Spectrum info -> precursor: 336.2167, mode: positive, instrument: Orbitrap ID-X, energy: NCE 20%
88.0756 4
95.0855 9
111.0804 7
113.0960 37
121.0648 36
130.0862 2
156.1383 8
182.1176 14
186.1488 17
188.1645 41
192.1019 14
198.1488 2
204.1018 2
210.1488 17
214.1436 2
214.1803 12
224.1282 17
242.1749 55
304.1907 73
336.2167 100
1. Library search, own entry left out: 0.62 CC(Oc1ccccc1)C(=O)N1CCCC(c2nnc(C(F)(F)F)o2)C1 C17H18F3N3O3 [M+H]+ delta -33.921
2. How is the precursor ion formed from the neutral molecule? [M+H]+
3. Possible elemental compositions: C19H29NO4 (-0.7 ppm), C12H29N7O2S (-2.7 ppm), C12H26FN7O3 (+3.9 ppm), C16H30FNO5 (-4.1 ppm), C20H25N5 (-4.7 ppm); 10 CHNOPSFCl formulas within 5 ppm
4. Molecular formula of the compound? C19H29NO4
5. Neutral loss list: CH4O (methanol) to 304.1907
6. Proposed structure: c1ccccc1OC(C)C(=O)N(CCOC)CC1(C)CCOCC1
